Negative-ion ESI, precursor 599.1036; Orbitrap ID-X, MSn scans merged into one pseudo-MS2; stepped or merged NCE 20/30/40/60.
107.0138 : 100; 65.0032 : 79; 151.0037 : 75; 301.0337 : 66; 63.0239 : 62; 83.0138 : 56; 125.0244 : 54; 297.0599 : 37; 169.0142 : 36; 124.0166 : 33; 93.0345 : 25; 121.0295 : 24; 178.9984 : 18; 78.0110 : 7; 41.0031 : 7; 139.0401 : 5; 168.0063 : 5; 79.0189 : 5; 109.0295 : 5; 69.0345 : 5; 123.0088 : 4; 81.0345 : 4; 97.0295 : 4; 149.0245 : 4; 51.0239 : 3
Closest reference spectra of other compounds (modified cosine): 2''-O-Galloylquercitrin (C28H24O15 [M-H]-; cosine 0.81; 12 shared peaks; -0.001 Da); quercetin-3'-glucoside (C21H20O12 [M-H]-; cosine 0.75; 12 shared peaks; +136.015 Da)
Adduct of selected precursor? [M-H]-
Formula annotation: C28H24O15
Functional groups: ester, phenol, alcohol, benzene ring
Which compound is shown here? 3''-Galloylquercitrin
Structure, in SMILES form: C1(O)C(Oc2c(-c3ccc(O)c(O)c3)oc3cc(O)cc(O)c3c2=O)OC(C)C(O)C1OC(=O)c1cc(O)c(O)c(O)c1
